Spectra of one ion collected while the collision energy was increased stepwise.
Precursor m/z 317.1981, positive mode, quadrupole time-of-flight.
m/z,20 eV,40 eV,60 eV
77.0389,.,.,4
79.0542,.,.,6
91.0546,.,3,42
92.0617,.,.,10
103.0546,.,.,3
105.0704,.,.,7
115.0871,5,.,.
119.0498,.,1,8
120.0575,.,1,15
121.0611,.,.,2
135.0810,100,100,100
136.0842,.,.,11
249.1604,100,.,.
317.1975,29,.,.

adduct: [M+H]+
fragments: 249.1604 C14H21N2O2+; 135.0810 C9H11O+; 91.0546 C7H7+
formula: C17H24N4O2
smiles: COc1ccc(CN(C)C(=O)NCCCn2ccnc2)cc1C
